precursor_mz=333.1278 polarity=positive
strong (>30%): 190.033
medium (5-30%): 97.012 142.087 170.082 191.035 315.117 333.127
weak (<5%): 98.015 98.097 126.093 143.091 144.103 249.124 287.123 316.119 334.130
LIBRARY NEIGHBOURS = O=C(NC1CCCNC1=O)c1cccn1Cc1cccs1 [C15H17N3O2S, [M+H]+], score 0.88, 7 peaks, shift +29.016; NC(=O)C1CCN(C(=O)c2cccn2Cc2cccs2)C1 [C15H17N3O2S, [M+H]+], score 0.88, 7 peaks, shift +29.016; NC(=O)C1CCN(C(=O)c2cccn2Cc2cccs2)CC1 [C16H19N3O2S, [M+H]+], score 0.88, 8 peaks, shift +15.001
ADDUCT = [M+H]+
NEUTRAL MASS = 332.1195
FORMULA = C17H20N2O3S
PRECURSOR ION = C17H21N2O3S+
RDBE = 9
SMILES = CC1(C(=O)O)CCCN(C(=O)c2cccn2Cc2cccs2)C1
INSTRUMENT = Bruker timsTOF Pro 2
COLLISION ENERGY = 20 eV
CCS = 167.5
